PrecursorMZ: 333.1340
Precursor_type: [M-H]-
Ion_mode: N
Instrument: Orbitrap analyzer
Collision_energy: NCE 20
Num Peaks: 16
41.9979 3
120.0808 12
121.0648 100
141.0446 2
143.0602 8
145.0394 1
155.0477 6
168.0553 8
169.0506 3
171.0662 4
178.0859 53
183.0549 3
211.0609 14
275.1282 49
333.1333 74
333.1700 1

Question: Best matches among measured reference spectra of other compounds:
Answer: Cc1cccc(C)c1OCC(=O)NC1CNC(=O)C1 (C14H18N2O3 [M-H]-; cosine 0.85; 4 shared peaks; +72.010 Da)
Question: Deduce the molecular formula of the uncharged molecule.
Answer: C19H18N4O2
Question: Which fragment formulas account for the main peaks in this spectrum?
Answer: 275.1282 C17H15N4-, 211.0609 C11H7N4O-, 143.0602 C9H7N2-, 121.0648 C8H9O-, 120.0808 C8H10N-
Question: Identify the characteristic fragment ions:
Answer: 41.9979 = cyanate
Question: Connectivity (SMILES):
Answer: Cc1cc(C)cc(OCC(=O)NN=Cc2cnc3ccccc3n2)c1
